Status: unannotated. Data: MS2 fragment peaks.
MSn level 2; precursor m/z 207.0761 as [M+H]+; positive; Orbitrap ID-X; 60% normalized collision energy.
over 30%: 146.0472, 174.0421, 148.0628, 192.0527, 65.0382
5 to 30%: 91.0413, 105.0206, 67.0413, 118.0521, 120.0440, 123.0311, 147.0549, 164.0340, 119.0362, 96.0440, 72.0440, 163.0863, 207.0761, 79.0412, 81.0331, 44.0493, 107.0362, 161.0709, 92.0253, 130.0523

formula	C10H10N2O3
name	2-(Dimethylamino)-1,3-benzoxazole-7-carboxylic acid
smiles	c1ccc2nc(N(C)C)oc2c1C(=O)O
